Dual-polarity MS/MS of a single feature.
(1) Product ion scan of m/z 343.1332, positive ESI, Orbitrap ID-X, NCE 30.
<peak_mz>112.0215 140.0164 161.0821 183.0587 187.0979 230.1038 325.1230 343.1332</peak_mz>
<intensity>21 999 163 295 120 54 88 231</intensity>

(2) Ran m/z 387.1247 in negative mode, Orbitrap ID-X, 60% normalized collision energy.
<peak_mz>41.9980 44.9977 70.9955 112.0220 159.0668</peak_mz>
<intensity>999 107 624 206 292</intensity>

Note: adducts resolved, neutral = 342.1259 from 343.1332 as [M+H]+, 342.1265 from 387.1247 as [M+HCOO]-.
Q: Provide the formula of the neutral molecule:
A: C16H18N6OS
Q: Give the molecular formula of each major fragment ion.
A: from the [M+H]+ precursor, 325.1230 C16H17N6S+, 187.0979 C10H11N4+, 183.0587 C8H11N2OS+, 161.0821 C8H9N4+, 140.0164 C6H6NOS+
Q: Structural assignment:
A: Cc1nc(C)c(C(=O)NCCNc2cc(-n3cccc3)ncn2)s1
